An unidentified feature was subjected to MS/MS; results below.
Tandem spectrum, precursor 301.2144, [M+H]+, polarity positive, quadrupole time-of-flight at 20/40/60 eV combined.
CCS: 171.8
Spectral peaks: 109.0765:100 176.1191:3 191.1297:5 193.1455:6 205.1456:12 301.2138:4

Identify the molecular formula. C16H24N6. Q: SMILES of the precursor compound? Cc1c(CN2CCCC2c2ccc(N(C)C)nn2)cnn1C. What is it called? 6-{1-[(1,5-dimethyl-1H-pyrazol-4-yl)methyl]pyrrolidin-2-yl}-N,N-dimethylpyridazin-3-amine.
